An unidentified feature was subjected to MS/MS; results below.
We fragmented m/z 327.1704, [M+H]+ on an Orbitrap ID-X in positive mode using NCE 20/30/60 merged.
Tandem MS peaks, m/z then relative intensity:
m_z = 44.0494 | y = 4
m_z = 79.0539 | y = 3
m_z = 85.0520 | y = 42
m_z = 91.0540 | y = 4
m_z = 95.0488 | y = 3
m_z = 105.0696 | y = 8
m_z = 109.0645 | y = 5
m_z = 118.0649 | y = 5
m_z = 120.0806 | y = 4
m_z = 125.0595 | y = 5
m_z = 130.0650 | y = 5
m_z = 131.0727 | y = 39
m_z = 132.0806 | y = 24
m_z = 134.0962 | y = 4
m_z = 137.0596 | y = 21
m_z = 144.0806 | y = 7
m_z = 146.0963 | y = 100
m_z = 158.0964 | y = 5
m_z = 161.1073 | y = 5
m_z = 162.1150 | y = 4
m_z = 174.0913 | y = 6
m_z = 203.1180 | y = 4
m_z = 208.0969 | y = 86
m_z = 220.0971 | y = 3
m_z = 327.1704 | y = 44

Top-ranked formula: C19H22N2O3. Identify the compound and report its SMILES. C1CN(C)c2ccccc2CN1C(=O)COc1cccc(OC)c1.
